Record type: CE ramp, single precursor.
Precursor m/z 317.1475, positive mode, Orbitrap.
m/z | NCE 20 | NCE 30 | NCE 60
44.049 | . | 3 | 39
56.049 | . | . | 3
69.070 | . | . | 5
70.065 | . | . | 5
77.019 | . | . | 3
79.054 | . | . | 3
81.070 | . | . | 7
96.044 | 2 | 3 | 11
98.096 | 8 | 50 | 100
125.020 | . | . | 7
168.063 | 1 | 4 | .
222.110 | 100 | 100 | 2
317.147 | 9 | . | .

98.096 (C6H12N+) becomes the base peak at high energy, while 222.110 (C10H15F3NO+) holds that role at low energy.
adduct: [M+H]+
formula: C15H19F3N2O2
smiles: O=C(CCC(F)(F)F)N1CCCC(COc2ccncc2)C1
